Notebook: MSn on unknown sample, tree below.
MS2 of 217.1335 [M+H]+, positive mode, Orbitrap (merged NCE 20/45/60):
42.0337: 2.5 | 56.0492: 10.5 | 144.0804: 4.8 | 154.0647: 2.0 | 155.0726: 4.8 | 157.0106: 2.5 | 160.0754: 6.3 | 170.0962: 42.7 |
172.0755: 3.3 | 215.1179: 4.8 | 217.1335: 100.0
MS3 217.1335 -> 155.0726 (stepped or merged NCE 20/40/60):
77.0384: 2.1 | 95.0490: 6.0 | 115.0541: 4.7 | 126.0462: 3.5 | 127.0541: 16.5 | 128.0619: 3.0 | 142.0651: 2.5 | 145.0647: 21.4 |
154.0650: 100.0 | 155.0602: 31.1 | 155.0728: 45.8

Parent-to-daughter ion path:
C13H17N2O+ -(C2H8NO)-> C11H9N+
formula	C13H16N2O
smiles	Cc1ccc2c(c1)NC(=O)C21CCNCC1
